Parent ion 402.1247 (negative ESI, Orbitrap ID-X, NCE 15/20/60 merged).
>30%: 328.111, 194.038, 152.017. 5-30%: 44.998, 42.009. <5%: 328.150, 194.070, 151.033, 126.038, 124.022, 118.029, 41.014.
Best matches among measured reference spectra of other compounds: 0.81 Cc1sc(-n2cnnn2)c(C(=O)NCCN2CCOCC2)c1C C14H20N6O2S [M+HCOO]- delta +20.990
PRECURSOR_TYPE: [M+HCOO]-
Monoisotopic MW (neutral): 357.1259
Molecular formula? C17H19N5O2S
SMILES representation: COc1ccc(CCNC(=O)c2c(-n3cnnn3)sc(C)c2C)cc1
